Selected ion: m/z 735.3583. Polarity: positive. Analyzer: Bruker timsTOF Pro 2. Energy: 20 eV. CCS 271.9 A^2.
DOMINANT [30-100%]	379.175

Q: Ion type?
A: [2M+Na]+
Q: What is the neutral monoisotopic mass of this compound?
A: 356.1848
Q: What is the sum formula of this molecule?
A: C19H24N4O3
Q: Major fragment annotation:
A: 379.175 C19H24N4NaO3+
